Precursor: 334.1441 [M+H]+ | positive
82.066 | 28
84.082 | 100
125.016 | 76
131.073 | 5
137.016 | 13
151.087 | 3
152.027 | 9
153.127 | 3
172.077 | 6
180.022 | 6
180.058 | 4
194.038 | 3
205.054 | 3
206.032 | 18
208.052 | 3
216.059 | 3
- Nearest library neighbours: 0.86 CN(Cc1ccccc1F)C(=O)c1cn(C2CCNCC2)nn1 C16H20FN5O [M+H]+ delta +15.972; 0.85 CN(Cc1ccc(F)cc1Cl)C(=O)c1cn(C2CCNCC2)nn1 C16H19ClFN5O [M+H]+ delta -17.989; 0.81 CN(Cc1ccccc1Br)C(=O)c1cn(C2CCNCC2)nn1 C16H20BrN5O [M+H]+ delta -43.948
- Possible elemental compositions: C9H22F2N5O4P (-2.8 ppm), C16H20ClN5O (+3.6 ppm), C12H26Cl2FN3O2 (-5.4 ppm), C13H26ClF2NO2S (+8.2 ppm); 55 CHNOPSFCl formulas within 10 ppm
- Anyone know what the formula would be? C16H20ClN5O
- Looking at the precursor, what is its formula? C16H21ClN5O+
- Identify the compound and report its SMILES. CN(Cc1cccc(Cl)c1)C(=O)c1cn(C2CCNCC2)nn1
- MS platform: Bruker timsTOF Pro 2
- Collision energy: 40 eV
